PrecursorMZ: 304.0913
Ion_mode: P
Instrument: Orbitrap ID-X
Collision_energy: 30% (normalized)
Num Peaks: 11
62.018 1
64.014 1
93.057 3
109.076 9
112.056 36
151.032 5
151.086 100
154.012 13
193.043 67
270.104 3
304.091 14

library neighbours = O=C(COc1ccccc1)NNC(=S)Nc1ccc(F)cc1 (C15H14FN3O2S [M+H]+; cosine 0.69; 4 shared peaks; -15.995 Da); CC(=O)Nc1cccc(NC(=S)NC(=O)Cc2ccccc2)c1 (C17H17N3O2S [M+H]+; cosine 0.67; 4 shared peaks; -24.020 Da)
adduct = [M+H]+
formula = C15H14FN3OS
fragments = 193.043 C9H9N2OS+, 154.012 C7H5FNS+, 151.086 C8H11N2O+, 151.032 C7H7N2S+, 112.056 C6H7FN+, 109.076 C6H9N2+, 93.057 C6H7N+
smiles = CC(=O)Nc1ccc(NC(=S)Nc2ccc(F)cc2)cc1
name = N-[4-({[(4-fluorophenyl)amino]carbonothioyl}amino)phenyl]acetamide
